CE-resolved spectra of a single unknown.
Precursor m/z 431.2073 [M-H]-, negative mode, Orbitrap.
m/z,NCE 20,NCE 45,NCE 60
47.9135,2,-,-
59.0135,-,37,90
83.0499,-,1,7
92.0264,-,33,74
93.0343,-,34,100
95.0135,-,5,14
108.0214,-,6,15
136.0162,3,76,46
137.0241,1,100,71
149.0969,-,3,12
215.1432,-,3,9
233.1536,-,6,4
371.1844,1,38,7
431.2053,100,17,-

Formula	C24H32O7
Class	Benzenoids > Benzene and substituted derivatives > Benzoic acids and derivatives
Smiles	CC(=O)OC1CC(O)(C(C)C)C2C(OC(=O)c3ccc(O)cc3)CC3(C)OC3CC12C
